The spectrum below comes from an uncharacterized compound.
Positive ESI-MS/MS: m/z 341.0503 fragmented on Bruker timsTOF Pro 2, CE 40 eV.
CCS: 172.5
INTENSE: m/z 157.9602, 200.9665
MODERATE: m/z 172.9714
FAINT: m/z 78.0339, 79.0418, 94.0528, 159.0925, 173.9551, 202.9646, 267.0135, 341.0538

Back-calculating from [M+H]+, 341.0503 - 1.0073 yields a neutral mass of 340.0430 Da.
The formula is C14H17BrN2O3 (+2.3 ppm, RDBE 7).
Interpretation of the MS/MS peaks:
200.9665 C6H6BrN2O+, loss of C8H12O2
172.9714 C5H6BrN2+, loss of C9H12O3
159.0925 C10H11N2+, loss of C4H7BrO3
157.9602 C5H5BrN+, loss of C9H13NO3
79.0418 C5H5N+, loss of C9H13BrNO3
Pieces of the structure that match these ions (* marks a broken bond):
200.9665 *NC(=O)c1ccncc1Br
157.9602 *c1ccncc1Br
79.0418 *c1ccncc1*
Output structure COC(=O)CC1(NC(=O)c2ccncc2Br)CCCC1, formula C14H17BrN2O3.
